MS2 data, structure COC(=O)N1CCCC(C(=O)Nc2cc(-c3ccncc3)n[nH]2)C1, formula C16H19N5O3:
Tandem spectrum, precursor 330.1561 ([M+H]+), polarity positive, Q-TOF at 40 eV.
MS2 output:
#m/z	Intensität %
161.0823	100
187.0615	71
330.1558	40
312.1469	29
298.1325	27
142.0891	26
280.1195	21
160.0747	12
CCS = 183.3
